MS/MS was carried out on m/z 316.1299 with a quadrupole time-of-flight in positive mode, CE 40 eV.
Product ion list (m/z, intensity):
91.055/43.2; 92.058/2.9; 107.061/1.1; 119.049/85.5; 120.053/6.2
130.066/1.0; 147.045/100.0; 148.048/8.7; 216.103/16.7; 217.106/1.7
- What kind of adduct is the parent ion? [M+H]+
- What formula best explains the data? C16H17N3O4
- Structure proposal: O=C(NC1COCC1Oc1cn[nH]c1)c1ccc2c(c1)COC2
